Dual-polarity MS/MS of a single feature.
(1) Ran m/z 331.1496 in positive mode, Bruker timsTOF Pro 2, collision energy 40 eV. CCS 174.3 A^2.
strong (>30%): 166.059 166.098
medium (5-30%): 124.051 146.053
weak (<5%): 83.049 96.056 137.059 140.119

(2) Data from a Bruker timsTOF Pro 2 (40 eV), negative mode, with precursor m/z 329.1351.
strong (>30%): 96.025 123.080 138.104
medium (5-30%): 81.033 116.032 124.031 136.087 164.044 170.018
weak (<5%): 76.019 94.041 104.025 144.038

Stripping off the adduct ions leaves 330.1423 from 331.1496 as [M+H]+; 330.1424 from 329.1351 as [M-H]-.
1. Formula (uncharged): C13H17F3N6O
2. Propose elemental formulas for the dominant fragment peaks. from the [M+H]+ precursor, 166.098 C8H12N3O+, 166.059 C5H7F3N3+, 146.053 C5H6F2N3+, 124.051 C5H6N3O+, 96.056 C4H6N3+
3. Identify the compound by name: 3-(1-methyl-3-propyl-1H-pyrazol-5-yl)-1-[1-(2,2,2-trifluoroethyl)-1H-pyrazol-3-yl]urea
4. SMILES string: CCCc1cc(NC(=O)Nc2ccn(CC(F)(F)F)n2)n(C)n1
